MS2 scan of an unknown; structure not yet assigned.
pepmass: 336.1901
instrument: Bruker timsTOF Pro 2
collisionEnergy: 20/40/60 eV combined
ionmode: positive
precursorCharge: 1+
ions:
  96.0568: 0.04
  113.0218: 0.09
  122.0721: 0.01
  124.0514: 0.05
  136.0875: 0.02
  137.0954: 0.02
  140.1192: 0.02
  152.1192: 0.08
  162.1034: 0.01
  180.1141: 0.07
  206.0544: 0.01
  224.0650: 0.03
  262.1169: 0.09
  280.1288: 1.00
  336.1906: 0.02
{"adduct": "[M+H]+", "neutral_mass": "335.1821", "precursor_ion": "C15H25F3N3O2+", "fragments": "280.1288 C11H17F3N3O2+, 262.1169 C11H15F3N3O+, 224.0650 C7H9F3N3O2+, 113.0218 C3H4F3O+", "neutral_losses": "C4H8 (butene) to 280.1288", "formula": "C15H24F3N3O2", "rdbe": "4", "groups": "amide, pyrazole, trifluoromethyl", "smiles": "O=C(COCC(F)(F)F)Nc1cc(C(C)(C)C)nn1C(C)(C)C"}
